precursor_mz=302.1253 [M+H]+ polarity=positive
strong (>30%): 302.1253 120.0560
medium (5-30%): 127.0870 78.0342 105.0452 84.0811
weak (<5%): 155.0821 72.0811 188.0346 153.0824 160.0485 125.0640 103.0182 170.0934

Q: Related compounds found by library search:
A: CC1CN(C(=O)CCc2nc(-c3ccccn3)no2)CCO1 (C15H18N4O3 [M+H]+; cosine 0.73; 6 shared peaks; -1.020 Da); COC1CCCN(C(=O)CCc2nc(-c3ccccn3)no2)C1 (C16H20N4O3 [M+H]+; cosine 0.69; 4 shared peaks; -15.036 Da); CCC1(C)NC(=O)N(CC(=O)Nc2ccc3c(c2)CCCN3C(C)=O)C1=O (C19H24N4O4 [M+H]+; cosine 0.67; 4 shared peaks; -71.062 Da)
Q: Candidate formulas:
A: C9H18F3N5OS (-1.3 ppm), C14H15N5O3 (+1.8 ppm), C9H21FN3O5P (-7.5 ppm), C14H18ClF2N3 (+7.6 ppm), C7H20FN7OS2 (+8.5 ppm); 33 CHNOPSFCl formulas within 10 ppm
Q: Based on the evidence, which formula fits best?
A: C14H15N5O3
Q: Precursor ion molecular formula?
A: C14H16N5O3+
Q: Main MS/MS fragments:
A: 127.0870 C6H11N2O+; 120.0560 C6H6N3+; 78.0342 C5H4N+
Q: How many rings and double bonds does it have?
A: 10
Q: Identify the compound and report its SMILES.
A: CCCC1NC(=O)N(Cc2nc(-c3ccccn3)no2)C1=O
Q: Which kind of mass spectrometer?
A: Bruker timsTOF Pro 2
Q: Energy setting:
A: stepped 20/40/60 eV
Q: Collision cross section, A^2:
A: 176.1
